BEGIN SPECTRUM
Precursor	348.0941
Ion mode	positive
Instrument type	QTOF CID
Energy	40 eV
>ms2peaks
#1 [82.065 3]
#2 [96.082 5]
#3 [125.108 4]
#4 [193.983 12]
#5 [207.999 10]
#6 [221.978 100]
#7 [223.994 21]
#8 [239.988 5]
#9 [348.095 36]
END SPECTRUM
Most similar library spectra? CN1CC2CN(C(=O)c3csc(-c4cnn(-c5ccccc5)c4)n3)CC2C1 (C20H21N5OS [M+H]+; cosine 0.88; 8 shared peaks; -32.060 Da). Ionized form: [M+H]+. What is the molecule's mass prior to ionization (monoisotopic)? 347.0859. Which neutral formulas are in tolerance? C13H19FN3O3PS (-0.2 ppm), C17H18ClN3OS (+2.6 ppm), C9H14ClF4N7O (-4.7 ppm), C12H24ClFNO3PS (-5.4 ppm), C13H22N3O2PS2 (-6.6 ppm); 87 CHNOPSFCl formulas within 10 ppm. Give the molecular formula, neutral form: C17H18ClN3OS. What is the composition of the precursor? C17H19ClN3OS+. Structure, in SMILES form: CN1CC2CN(C(=O)c3csc(-c4cccc(Cl)c4)n3)CC2C1. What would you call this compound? 4-[(3aR,6aS)-5-methyl-octahydropyrrolo[3,4-c]pyrrole-2-carbonyl]-2-(3-chlorophenyl)-1,3-thiazole.
